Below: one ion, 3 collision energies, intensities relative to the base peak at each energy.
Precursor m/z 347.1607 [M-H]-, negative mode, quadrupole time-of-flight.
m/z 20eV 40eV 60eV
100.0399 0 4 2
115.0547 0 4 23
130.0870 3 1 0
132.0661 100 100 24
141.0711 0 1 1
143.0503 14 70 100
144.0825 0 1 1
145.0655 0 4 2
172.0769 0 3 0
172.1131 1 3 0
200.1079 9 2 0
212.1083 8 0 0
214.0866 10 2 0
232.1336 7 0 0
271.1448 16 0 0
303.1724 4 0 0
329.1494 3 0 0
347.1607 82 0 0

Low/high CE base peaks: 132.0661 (C5H10NO3-) / 143.0503 (C10H7O-).
Q: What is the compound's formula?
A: C18H24N2O5
Q: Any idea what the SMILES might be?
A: COCCN(CC(=O)O)C(=O)CC1c2ccccc2CCN1C(C)=O
